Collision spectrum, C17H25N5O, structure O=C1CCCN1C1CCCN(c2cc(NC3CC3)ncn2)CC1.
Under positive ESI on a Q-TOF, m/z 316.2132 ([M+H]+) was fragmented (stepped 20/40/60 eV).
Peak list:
Intense (> 30 %): [316.214]
Moderate (5–30 %): [107.061 163.098 177.114 203.130 231.161]
Faint (≤ 5 %): [81.070 149.083]
Collision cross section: 175.7
